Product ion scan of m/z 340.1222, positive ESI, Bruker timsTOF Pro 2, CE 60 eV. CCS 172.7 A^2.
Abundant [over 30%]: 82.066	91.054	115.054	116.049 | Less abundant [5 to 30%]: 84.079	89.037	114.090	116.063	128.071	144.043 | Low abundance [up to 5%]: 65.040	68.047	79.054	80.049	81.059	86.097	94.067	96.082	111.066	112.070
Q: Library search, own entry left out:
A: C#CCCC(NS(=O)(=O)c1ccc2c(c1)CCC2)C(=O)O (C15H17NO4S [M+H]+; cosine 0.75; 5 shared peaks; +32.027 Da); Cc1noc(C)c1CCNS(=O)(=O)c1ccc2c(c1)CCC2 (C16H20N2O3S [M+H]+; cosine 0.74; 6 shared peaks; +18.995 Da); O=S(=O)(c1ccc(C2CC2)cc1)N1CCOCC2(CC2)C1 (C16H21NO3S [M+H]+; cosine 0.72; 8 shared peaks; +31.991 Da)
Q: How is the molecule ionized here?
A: [M+H]+
Q: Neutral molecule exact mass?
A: 339.1140
Q: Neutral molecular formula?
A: C16H21NO5S
Q: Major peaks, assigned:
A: 128.071 C6H10NO2+; 116.063 C9H8+; 115.054 C9H7+; 114.090 C6H12NO+; 91.054 C7H7+; 89.037 C7H5+; 82.066 C5H8N+; 79.054 C6H7+
Q: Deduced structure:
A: C(=O)(O)C1COC(C)(C)CN1S(=O)(=O)c1ccc(C2CC2)cc1
